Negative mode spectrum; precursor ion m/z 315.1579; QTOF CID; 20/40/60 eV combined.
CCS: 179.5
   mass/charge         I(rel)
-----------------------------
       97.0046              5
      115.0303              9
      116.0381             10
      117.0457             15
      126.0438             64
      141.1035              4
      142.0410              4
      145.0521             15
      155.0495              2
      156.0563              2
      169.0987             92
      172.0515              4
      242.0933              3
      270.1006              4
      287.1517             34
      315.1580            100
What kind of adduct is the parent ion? [M-H]-. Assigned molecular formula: C15H20N6O2. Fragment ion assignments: 169.0987 C8H13N2O2-; 145.0521 C7H5N4-; 141.1035 C7H13N2O-. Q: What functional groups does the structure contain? amide, pyridine. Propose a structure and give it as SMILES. CCNC(=O)C(NC(=O)c1cncc(-n2ccnn2)c1)C(C)C. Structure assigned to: (2S)-N-ethyl-3-methyl-2-{[5-(1H-1,2,3-triazol-1-yl)pyridin-3-yl]formamido}butanamide.
